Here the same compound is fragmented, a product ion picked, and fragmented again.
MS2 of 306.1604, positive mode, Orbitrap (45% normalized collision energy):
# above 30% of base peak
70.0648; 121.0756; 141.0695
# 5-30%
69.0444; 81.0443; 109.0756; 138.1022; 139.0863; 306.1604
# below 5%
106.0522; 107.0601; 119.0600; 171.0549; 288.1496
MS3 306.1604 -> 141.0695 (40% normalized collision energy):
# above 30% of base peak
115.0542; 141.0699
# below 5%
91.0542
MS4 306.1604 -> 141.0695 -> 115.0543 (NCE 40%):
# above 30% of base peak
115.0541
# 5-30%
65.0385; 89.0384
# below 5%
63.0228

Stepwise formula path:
C19H20N3O+ -(C8H11N3O)-> C11H9+ -(C2H2)-> C9H7+
{"adduct": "[M+H]+", "formula": "C19H19N3O", "smiles": "O=C(Cc1cccc2ccccc12)N1CC(Cn2ccnc2)C1"}
